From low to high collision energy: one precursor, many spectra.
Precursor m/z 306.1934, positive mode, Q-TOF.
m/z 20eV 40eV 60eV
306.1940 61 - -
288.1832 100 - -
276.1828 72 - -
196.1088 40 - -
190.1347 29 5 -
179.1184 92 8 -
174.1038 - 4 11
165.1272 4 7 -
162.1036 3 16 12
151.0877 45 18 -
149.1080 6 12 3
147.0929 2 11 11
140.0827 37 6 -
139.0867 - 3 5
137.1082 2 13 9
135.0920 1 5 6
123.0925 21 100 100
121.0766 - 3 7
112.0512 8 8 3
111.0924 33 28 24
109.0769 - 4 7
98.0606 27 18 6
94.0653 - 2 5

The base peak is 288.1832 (C15H22N5O+) when the collision energy is low and 123.0925 (C7H11N2+) when it is high.
Question: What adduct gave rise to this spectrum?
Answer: [M+H]+
Question: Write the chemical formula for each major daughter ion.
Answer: 288.1832 C15H22N5O+; 276.1828 C14H22N5O+; 196.1088 C9H14N3O2+; 190.1347 C11H16N3+; 179.1184 C10H15N2O+; 174.1038 C10H12N3+; 162.1036 C9H12N3+; 151.0877 C8H11N2O+
Question: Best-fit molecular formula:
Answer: C15H23N5O2
Question: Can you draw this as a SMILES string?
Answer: CCc1nc(CNC2CCOC2c2c(C)nn(C)c2C)no1
